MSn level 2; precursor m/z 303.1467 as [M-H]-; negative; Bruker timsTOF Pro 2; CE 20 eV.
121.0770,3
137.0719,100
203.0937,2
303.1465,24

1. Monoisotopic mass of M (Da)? 304.1535
2. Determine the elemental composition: C15H20N4O3
3. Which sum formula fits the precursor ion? C15H19N4O3-
4. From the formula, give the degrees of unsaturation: 8
5. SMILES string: CCCC(C(=O)O)n1ccc(NC(=O)c2ccc(C)n2C)n1
